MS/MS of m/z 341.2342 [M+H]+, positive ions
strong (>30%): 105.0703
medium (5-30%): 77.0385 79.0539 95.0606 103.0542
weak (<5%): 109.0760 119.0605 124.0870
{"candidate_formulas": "C20H28N4O (+1.8 ppm), C19H32O5 (+5.7 ppm), C13H25FN10 (+6.3 ppm), C20H33FOS (+9.7 ppm); 21 CHNOPSFCl formulas within 10 ppm", "formula": "C20H28N4O", "fragments": "105.0703 C8H9+; 79.0539 C6H7+; 77.0385 C6H5+", "smiles": "CCC(Cc1ccc(C)cc1)NC1CCC(=O)NC1c1cnn(C)c1", "name": "(5R,6S)-6-(1-methyl-1H-pyrazol-4-yl)-5-{[1-(4-methylphenyl)butan-2-yl]amino}piperidin-2-one", "instrument": "Bruker timsTOF Pro 2", "collision_energy": "60 eV", "ccs": "185.7"}
